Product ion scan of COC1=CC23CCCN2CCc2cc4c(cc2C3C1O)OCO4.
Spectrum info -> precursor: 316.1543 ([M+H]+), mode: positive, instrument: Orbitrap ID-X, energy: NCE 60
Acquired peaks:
mz,rel. int.,annotation
91.054,10,C7H7+
119.049,8,C8H7O+
149.060,25,C9H9O2+
150.091,10,C9H12NO+
155.085,8,
172.112,9,C12H14N+
181.065,10,C13H9O+
185.060,10,C12H9O2+
187.076,17,C12H11O2+
214.087,37,C13H12NO2+
226.123,9,C15H16NO+
228.102,28,C14H14NO2+
229.110,100,C14H15NO2+
242.118,12,C15H16NO2+
266.118,9,C17H16NO2+
284.129,11,C17H18NO3+
